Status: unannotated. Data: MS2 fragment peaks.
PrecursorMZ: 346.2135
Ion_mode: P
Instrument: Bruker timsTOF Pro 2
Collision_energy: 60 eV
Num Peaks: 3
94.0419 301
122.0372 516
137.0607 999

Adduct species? [M+H]+. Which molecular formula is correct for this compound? C19H27N3O3. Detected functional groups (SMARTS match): methoxy; aniline nitrogen; benzene ring. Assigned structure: COc1cc(CNc2nnc(CC3CCCC3)o2)ccc1OC(C)C.
